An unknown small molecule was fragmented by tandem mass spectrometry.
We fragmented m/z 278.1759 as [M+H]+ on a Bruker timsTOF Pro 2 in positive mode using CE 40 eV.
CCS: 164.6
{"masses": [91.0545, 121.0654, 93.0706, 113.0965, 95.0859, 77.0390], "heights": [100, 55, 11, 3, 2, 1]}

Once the [M+H]+ adduct is accounted for, M = 278.1759 - 1.0073 = 277.1686 Da.
Formula: C16H23NO3, +3.0 ppm, RDBE 6 (one of 9 candidates at 10 ppm).
Explained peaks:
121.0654 C8H9O+, loss of C8H15NO2
93.0706 C7H9+, loss of C9H15NO3
91.0545 C7H7+, loss of C9H17NO3; benzyl/tropylium
Matched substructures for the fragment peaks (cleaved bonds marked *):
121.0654 *Cc1ccccc1OC
93.0706 *Cc1ccccc1*
91.0545 *Cc1ccccc1*
Conclusion: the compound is CCC1OCCCC1C(=O)NCc1ccccc1OC, formula C16H23NO3.
